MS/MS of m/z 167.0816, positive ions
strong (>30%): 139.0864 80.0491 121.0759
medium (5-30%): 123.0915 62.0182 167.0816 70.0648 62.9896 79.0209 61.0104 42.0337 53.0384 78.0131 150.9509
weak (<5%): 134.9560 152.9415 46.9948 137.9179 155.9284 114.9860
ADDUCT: [M+H]+
CANDIDATE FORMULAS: C8H10N2O2 (+0.6 ppm)
FORMULA: C8H10N2O2
CLASS: Organoheterocyclic compounds / Diazines
SMILES: Cc1nc(C(=O)O)c(C)nc1C
INSTRUMENT: Orbitrap ID-X
COLLISION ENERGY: 30% (normalized)
